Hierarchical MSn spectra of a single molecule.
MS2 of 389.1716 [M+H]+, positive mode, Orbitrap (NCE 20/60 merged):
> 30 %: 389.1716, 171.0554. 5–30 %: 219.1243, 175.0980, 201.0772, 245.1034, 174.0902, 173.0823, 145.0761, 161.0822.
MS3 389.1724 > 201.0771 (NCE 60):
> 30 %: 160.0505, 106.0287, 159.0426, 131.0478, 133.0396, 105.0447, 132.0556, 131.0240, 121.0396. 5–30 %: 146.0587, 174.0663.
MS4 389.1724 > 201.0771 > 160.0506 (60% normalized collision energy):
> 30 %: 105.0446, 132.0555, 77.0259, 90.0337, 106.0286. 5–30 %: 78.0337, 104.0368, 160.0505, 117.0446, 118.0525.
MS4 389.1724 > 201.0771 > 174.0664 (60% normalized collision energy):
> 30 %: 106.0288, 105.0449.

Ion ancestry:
C21H21N6O2+ -(C11H12N2O)-> C10H9N4O+ -(C2H3N)-> C8H6N3O+
C21H21N6O2+ -(C11H12N2O)-> C10H9N4O+ -(CHN)-> C9H8N3O+
- Identify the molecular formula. C21H20N6O2
- Structure, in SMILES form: O=C(Nc1ccc2nc(N3CCOCC3)[nH]c2c1)c1cn[nH]c1-c1ccccc1
